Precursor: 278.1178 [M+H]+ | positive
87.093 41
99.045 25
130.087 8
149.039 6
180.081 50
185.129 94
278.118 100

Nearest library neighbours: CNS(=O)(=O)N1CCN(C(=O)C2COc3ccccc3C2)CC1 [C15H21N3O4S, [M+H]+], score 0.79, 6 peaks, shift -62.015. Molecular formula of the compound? C10H19N3O4S. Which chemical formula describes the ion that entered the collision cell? C10H20N3O4S+. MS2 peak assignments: 185.129 C9H17N2O2+; 180.081 C5H14N3O2S+; 149.039 C4H9N2O2S+; 130.087 C6H12NO2+; 99.045 C5H7O2+; 87.093 C4H11N2+. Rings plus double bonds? 3. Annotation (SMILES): CNS(=O)(=O)N1CCN(C(=O)C2CCOC2)CC1. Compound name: N-methyl-4-(oxolane-3-carbonyl)piperazine-1-sulfonamide. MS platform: Bruker timsTOF Pro 2. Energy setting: 20 eV. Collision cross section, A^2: 154.9.
